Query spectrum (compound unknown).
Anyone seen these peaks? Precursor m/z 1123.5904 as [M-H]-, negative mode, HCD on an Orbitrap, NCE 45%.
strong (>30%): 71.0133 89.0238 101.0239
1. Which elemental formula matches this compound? C54H92O24
2. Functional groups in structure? alcohol, glycoside, steroid-type tetracycle
3. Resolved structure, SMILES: OC1C(OCC2OC(OC(CCC(C)C3CCC4(C)C5CC=C6C(CCC(OC7OC(CO)C(O)C(O)C7O)C6(C)C)C5(C)C(O)CC34C)C(C)(C)O)C(OC3OC(CO)C(O)C(O)C3O)C(O)C2O)OC(CO)C(O)C1O
4. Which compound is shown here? Siamenoside I
